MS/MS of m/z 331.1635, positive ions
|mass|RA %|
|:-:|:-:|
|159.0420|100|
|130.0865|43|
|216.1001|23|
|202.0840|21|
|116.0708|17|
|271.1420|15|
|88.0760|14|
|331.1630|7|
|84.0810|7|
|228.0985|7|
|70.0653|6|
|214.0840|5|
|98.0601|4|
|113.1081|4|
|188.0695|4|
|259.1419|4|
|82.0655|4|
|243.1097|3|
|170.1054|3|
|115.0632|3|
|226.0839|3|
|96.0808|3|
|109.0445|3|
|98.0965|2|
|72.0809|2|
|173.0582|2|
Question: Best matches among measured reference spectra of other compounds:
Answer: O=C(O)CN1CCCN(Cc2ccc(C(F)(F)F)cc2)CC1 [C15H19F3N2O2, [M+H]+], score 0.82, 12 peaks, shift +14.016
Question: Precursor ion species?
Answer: [M+H]+
Question: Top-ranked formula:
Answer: C16H21F3N2O2
Question: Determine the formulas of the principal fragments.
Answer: 271.1420 C14H18F3N2+; 216.1001 C11H13F3N+; 202.0840 C10H11F3N+; 159.0420 C8H6F3+; 130.0865 C6H12NO2+; 116.0708 C5H10NO2+; 88.0760 C4H10NO+; 84.0810 C5H10N+
Question: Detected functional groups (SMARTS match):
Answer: carboxylic acid, tertiary amine, benzene ring, trifluoromethyl
Question: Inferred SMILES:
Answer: O=C(O)CCN1CCCN(Cc2ccc(C(F)(F)F)cc2)CC1
Question: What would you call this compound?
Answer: 3-(4-{[4-(trifluoromethyl)phenyl]methyl}-1,4-diazepan-1-yl)propanoic acid
Question: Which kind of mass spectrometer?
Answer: Bruker timsTOF Pro 2
Question: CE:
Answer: 40 eV
Question: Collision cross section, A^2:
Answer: 172.6
